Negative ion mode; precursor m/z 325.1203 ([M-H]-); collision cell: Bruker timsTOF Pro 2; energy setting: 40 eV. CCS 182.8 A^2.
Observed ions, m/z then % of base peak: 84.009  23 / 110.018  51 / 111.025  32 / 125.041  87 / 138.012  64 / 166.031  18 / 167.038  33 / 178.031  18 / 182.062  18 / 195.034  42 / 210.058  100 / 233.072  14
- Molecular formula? C15H19FN2O5
- Proposed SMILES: COc1ccc(C(=O)N2CC(O)C(N(C)CC(=O)O)C2)cc1F
